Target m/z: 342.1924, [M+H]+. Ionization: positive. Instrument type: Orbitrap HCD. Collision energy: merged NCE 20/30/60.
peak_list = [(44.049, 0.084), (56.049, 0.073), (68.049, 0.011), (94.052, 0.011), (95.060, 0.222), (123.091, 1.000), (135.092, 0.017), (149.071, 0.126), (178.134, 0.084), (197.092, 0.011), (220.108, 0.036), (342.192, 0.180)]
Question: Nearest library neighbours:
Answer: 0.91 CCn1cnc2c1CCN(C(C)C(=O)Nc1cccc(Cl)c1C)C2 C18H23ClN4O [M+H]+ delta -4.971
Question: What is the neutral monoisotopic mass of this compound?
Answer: 341.1852
Question: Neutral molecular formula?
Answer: C18H23N5O2
Question: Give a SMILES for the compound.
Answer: N(C(=O)C(C)N1CCc2c(ncn2CC)C1)c1ccc(C(N)=O)cc1
